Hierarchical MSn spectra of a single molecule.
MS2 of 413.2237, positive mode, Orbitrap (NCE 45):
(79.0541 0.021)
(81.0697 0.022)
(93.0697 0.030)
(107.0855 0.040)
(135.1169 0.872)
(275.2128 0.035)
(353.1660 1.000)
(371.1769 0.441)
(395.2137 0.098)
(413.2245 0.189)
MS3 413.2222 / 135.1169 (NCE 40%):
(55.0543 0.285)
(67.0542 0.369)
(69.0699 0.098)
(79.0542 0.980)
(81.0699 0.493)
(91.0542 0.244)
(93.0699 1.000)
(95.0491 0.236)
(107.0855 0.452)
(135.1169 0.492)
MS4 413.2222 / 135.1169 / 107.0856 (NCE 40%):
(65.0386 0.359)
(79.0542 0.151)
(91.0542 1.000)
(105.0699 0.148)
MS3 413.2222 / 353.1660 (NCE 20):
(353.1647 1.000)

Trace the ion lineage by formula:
C27H29N2O2+, minus C17H14N2O2 gives C10H15+, minus C2H4 gives C8H11+
C27H29N2O2+, minus C3H8O gives C24H21N2O+
Q: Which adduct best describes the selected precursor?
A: [M+H]+
Q: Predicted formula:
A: C27H28N2O2
Q: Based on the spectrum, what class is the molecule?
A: Organoheterocyclic compounds > Benzimidazoles > Phenylbenzimidazoles
Q: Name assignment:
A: (E)-LHF-535
Q: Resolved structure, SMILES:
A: c1nc2cc(C=Cc3ccc(C(C)(C)O)cc3)ccc2n1-c1ccc(OC(C)C)cc1
